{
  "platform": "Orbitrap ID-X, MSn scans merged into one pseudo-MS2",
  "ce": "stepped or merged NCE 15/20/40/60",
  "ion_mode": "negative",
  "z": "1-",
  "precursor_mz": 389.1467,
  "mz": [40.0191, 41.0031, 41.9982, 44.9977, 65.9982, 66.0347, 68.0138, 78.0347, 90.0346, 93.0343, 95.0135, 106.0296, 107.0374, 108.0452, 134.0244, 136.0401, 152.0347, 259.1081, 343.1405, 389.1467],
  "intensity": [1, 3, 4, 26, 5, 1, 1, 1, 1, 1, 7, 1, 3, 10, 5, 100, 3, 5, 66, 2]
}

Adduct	[M+HCOO]-
Formula	C17H20N4O4
Diagnostic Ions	41.9982 = cyanate
Smiles	Cc1noc(C2(NC(=O)Nc3ccc4c(c3)OCO4)CCCCC2)n1
